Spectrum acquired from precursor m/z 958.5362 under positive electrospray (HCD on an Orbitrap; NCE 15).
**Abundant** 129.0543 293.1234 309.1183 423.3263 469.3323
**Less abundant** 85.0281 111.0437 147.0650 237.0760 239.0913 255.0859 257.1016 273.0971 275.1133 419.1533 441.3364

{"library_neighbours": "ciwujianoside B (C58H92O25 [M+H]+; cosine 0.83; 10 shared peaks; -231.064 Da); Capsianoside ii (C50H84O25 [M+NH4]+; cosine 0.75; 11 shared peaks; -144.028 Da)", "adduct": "[M+NH4]+", "formula": "C48H76O18", "class": "Terpene glycosides", "smiles": "C1(O)C(OC2CCC3(C)C(CCC4(C)C3CC=C3C5C(C)C(C)CCC5(C(=O)O)CCC34C(=O)O)C2(C)C)OC(CO)C(O)C1OC1OC(C)C(OC2OC(C)C(O)C(O)C2O)C(O)C1O"}
